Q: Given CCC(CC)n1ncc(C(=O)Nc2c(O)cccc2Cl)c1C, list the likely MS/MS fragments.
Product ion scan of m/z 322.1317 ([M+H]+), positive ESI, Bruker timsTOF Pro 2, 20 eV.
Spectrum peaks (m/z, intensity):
BEGIN PEAKS
83.0606: 2 C4H7N2+
109.0400: 26 C5H5N2O+
179.1182: 49 C10H15N2O+
252.0539: 100 C11H11ClN3O2+
322.1318: 60 C16H21ClN3O2+
END PEAKS
